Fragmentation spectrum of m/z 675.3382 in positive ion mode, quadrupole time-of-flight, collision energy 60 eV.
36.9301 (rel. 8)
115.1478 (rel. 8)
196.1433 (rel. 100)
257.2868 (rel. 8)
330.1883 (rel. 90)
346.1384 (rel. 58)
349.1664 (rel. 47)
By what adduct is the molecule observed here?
[2M+Na]+
Give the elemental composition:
C18H22N4O2
Identity:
N-(1-acetylpiperidin-4-yl)-2-(4-phenyl-1H-pyrazol-1-yl)acetamide
Molecular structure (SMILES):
CC(=O)N1CCC(NC(=O)Cn2cc(-c3ccccc3)cn2)CC1
